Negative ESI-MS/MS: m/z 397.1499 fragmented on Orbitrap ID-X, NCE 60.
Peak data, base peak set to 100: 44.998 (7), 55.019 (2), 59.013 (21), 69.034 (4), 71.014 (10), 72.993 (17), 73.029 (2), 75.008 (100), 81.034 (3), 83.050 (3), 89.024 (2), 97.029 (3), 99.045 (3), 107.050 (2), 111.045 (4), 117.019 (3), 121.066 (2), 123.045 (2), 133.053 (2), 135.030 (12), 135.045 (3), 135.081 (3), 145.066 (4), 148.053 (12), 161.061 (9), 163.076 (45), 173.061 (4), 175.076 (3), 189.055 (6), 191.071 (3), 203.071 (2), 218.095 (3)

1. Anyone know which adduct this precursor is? [M-H]-
2. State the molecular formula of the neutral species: C19H26O9
3. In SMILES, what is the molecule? OC1CC(C)C2(C)C(=CC(=O)C3(C(=C)COC(=O)C(O)C(O)CO)OC32)C1O
